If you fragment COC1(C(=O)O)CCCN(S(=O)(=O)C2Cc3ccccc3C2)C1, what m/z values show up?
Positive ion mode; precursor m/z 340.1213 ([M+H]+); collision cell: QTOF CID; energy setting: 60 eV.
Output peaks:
82.065 9
91.055 48
100.076 2
110.060 3
114.092 3
115.055 100
117.070 96
Ion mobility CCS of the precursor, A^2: 167.6
